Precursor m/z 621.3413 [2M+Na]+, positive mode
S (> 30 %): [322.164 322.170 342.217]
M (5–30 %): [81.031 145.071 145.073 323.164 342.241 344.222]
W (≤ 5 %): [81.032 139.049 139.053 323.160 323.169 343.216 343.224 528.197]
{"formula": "C16H21N5O", "smiles": "c1cc(C)nc(CNC(=O)Nc2cnc(C(C)(C)C)nc2)c1", "name": "1-(2-tert-butylpyrimidin-5-yl)-3-[(6-methylpyridin-2-yl)methyl]urea", "instrument": "Bruker timsTOF Pro 2", "collision_energy": "stepped 20/40/60 eV", "ccs": "241.7"}
